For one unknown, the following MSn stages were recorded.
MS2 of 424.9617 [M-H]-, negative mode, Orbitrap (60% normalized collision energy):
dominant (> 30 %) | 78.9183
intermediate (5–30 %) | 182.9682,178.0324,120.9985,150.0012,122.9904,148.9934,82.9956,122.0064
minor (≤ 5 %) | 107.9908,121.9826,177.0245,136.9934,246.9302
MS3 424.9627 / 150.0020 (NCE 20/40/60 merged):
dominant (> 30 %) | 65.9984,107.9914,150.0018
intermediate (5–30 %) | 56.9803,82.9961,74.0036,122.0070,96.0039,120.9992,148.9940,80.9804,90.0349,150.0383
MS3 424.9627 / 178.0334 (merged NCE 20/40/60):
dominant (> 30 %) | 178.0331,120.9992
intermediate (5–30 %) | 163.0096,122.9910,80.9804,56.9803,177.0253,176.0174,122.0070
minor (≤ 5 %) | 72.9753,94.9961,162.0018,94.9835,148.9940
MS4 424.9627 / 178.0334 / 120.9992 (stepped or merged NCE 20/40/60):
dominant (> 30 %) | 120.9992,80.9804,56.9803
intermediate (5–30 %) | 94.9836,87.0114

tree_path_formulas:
C16H14BrN2O3S2-, minus C9H10BrNO2S gives C7H4NOS-
C16H14BrN2O3S2-, minus C7H6BrNO2S gives C9H8NOS-, minus C3H5O gives C6H3NS-
Candidate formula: C16H15BrN2O3S2
Molecular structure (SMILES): CCc1cc(-c2csc(S(=O)(=O)Nc3ccc(C)cc3Br)c2)on1
